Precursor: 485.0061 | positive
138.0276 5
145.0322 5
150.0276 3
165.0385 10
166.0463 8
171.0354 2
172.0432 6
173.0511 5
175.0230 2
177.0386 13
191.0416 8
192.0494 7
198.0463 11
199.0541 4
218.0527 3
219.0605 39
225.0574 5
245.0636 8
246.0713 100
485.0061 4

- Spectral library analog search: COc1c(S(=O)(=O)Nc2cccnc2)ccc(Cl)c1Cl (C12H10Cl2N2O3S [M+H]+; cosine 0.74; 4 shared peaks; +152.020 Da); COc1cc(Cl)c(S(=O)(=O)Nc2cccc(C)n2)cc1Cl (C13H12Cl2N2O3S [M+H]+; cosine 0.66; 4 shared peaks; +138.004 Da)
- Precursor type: [M+H]+
- what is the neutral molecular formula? C19H12Cl2F2N4O3S
- Groups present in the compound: alcohol; aniline nitrogen; sulfonamide; benzene ring; pyrimidine; aryl fluoride; aryl chloride
- Name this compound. GCN2-IN-6
- Candidate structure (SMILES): Nc1ncc(C#Cc2c(F)ccc(NS(=O)(=O)c3cc(Cl)cc(CO)c3Cl)c2F)cn1
- MS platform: Orbitrap ID-X, MSn scans merged into one pseudo-MS2
- Collision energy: stepped or merged NCE 20/40/45/60
